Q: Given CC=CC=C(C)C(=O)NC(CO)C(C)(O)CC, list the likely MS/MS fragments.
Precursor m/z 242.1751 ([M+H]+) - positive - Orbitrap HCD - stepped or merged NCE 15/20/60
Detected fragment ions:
strong (>30%): 79.0539 81.0696 109.0645 224.1646
medium (5-30%): 53.0384 98.0962 116.1069 126.0911 206.1540 242.1751
weak (<5%): 41.0385 55.0541 65.0384 194.1539 207.1381
